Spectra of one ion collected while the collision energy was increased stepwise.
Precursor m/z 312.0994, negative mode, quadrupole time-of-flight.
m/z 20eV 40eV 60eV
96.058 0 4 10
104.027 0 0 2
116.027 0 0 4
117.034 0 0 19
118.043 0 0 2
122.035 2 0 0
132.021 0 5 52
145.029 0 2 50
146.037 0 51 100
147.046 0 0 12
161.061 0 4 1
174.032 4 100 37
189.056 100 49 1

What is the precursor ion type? [M-H]-. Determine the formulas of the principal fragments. 189.056 C11H9O3-; 147.046 C9H7O2-; 145.029 C9H5O2-; 117.034 C8H5O-; 96.058 C4H6N3-. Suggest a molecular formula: C16H15N3O4. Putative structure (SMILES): COc1ccc2c(CC(=O)NCc3cc[nH]n3)cc(=O)oc2c1.
